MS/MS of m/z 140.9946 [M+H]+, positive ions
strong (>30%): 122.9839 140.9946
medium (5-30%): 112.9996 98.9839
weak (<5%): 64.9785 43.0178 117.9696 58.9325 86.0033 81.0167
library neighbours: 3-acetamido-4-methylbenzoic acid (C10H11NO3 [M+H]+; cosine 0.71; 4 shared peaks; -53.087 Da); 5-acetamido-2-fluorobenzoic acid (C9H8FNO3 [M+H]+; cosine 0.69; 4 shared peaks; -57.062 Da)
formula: C2H5O5P
groups: carboxylic acid
name: Phosphonoacetic acid
smiles: O=C(O)CP(=O)(O)O
instrument: Orbitrap ID-X
collision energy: stepped or merged NCE 20/30
